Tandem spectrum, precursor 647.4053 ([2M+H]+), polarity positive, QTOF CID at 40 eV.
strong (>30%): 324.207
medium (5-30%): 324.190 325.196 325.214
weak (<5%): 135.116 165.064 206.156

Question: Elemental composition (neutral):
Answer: C20H25N3O
Question: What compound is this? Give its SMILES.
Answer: N#CCCN(C(=O)Cc1cccnc1)C12CC3CC(CC(C3)C1)C2
